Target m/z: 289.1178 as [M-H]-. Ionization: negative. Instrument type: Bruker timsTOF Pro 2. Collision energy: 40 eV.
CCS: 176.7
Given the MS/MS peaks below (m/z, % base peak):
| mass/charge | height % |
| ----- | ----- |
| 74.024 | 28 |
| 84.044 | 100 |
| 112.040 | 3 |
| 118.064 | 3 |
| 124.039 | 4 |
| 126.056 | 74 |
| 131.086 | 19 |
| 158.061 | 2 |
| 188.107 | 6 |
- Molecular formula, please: C15H18N2O4
- Putative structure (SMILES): CN1C(=O)CCC(C(=O)NCC(=O)O)C1c1ccccc1
